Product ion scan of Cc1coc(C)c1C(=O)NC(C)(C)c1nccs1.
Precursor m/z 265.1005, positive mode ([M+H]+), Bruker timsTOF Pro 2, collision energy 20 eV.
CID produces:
<peaks>
1) mass=123.045, height=67
2) mass=126.038, height=100
3) mass=140.071, height=7
4) mass=265.102, height=5
</peaks>
